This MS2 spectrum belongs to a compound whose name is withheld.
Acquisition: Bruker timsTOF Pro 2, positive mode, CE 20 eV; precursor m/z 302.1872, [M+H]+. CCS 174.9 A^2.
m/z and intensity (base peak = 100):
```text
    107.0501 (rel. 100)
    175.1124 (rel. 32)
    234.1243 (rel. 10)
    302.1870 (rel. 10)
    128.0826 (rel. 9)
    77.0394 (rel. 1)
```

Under [M+H]+, neutral M equals 302.1872 - 1.0073 = 301.1799 Da.
16 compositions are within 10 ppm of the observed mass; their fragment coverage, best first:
C14H24FN3O3 -0.8 ppm, 100%
C17H23N3O2 +3.0 ppm, 100%
C10H20FN9O +8.1 ppm, 100%
Tied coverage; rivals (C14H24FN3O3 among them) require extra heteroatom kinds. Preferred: C17H23N3O2, +3.0 ppm, RDBE 8.
So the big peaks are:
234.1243 C12H16N3O2+, loss of C5H8
175.1124 C12H15O+, loss of C5H9N3O
128.0826 C5H10N3O+, loss of C12H14O
107.0501 C7H7O+, loss of C10H17N3O
Structural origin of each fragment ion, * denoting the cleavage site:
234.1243 *Oc1ccccc1CNc1nnc(CCC)o1
175.1124 *Cc1ccccc1OC1CCCC1
128.0826 *Nc1nnc(CCC)o1
107.0501 *Cc1ccccc1O*
Output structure CCCc1nnc(NCc2ccccc2OC2CCCC2)o1, formula C17H23N3O2.
